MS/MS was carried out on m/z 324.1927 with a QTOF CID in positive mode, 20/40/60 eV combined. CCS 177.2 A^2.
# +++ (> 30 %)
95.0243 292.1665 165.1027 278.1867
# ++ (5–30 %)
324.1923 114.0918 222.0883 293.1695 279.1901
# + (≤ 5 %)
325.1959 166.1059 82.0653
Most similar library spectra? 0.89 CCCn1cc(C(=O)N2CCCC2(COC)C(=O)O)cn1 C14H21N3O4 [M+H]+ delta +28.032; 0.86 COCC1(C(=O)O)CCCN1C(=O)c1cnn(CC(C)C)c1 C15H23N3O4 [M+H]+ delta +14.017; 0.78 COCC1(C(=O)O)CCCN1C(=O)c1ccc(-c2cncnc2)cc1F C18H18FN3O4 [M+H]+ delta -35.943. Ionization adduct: [M+H]+. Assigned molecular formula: C16H25N3O4. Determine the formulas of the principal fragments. 292.1665 C15H22N3O3+; 278.1867 C15H24N3O2+; 222.0883 C10H12N3O3+; 165.1027 C9H13N2O+; 114.0918 C6H12NO+; 95.0243 C4H3N2O+; 82.0653 C5H8N+. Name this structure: 2-(methoxymethyl)-1-[1-(pentan-3-yl)-1H-pyrazole-3-carbonyl]pyrrolidine-2-carboxylic acid. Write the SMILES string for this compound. c1cn(C(CC)CC)nc1C(=O)N1CCCC1(COC)C(=O)O.
